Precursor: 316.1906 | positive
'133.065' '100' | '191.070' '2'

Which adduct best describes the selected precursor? [M+H]+
Neutral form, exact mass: 315.1834
Formula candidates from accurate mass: C19H25NO3 (-0.4 ppm), C14H26ClN5O (+2.3 ppm), C14H28F3NOS (-3.3 ppm); 12 CHNOPSFCl formulas within 5 ppm
Predicted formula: C19H25NO3
Fragment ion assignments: 133.065 C9H9O+
Any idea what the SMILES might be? CCc1ccc(C(=O)OCC(=O)NCCC2=CCCCC2)cc1
MS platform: Orbitrap ID-X
Collision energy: NCE 30
